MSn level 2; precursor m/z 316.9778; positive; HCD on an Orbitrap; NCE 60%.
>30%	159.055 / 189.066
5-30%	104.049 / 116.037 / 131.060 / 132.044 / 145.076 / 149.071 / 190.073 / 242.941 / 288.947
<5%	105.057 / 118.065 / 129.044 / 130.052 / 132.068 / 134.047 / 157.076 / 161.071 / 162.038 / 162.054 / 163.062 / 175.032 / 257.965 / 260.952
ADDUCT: [M+H]+
FORMULA: C10H9IN2O2
SMILES: COC(=O)c1ccc2c(I)n(C)nc2c1
NAME: Methyl 3-iodo-2-methyl-2H-indazole-6-carboxylate
